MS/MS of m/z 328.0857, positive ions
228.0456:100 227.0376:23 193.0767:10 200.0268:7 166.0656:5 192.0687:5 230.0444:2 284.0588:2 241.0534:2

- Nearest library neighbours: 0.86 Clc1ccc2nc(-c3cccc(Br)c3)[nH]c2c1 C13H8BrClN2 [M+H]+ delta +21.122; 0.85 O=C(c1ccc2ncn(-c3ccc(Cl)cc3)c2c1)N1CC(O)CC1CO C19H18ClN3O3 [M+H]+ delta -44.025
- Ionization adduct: [M+H]+
- Which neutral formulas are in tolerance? C17H14ClN3O2 (+3.0 ppm), C15H10FN5O3 (+5.1 ppm), C15H18FNO2S2 (+6.5 ppm), C8H17ClF3N3O5 (-7.5 ppm), C9H11FN9O2P (+8.2 ppm); 70 CHNOPSFCl formulas within 10 ppm
- What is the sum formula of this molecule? C17H14ClN3O2
- Which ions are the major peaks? 227.0376 C13H8ClN2+, 193.0767 C13H9N2+, 192.0687 C13H8N2+
- Proposed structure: O=C(c1ccc2ncn(-c3ccc(Cl)cc3)c2c1)N1CC(O)C1
- Instrument: Bruker timsTOF Pro 2
- Which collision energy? 60 eV
- CCS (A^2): 183.8
